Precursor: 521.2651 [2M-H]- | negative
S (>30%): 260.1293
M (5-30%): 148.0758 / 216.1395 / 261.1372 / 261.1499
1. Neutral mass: 261.1365
2. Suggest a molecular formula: C15H19NO3
3. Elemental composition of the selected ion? C30H37N2O6-
4. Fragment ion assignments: 260.1293 C15H18NO3-; 216.1395 C14H18NO-; 148.0758 C9H10NO-
5. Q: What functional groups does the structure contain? carboxylic acid; amide; benzene ring; pyrrolidine
6. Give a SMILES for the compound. O=C(O)C1(C)CCN(C(=O)c2ccc(C)c(C)c2)C1
7. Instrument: Bruker timsTOF Pro 2
8. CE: 20/40/60 eV combined
9. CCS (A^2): 224.8
